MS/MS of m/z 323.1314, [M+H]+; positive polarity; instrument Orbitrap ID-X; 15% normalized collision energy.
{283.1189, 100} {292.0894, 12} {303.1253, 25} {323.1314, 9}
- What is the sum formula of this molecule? C15H16F2N4O2
- What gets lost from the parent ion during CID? FH (hydrogen fluoride) to 303.1253, CH5N (methylamine) to 292.0894
- Putative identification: 3-(difluoromethyl)-1-methyl-N-[2-methyl-5-(methylcarbamoyl)phenyl]-1H-pyrazole-4-carboxamide
- Structure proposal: CNC(=O)c1ccc(C)c(NC(=O)c2cn(C)nc2C(F)F)c1
